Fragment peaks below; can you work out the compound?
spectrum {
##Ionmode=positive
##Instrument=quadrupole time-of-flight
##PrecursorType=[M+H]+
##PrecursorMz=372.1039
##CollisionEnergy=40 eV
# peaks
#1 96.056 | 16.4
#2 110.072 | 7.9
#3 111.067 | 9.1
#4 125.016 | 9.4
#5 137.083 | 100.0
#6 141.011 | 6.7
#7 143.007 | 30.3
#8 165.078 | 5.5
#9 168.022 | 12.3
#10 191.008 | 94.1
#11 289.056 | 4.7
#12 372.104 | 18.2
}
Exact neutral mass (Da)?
371.0961
Fragment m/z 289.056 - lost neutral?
C3H5N3
Candidate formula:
C15H16ClF2N5O2
SMILES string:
FC(F)Oc1cccc(Cl)c1CNC(=O)C1Cn2c(C)nnc2CN1
